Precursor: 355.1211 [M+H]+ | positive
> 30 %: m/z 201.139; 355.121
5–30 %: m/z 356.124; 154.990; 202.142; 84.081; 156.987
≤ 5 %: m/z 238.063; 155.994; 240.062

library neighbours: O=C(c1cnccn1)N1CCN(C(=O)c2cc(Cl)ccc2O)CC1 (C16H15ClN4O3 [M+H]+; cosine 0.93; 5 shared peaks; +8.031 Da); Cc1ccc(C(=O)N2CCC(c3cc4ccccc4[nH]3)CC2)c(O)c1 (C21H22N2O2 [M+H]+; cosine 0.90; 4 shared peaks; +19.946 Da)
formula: C20H19ClN2O2
fragments: 238.063 C12H13ClNO2+, 201.139 C13H17N2+, 154.990 C7H4ClO2+, 84.081 C5H10N+
diagnostic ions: 84.081 = tetrahydropyridinium (piperidine type)
name: 4-chloro-2-[4-(1H-indol-3-yl)piperidine-1-carbonyl]phenol
smiles: O=C(c1cc(Cl)ccc1O)N1CCC(c2c[nH]c3ccccc23)CC1
instrument: Bruker timsTOF Pro 2
collision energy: 20 eV
ccs: 189.0
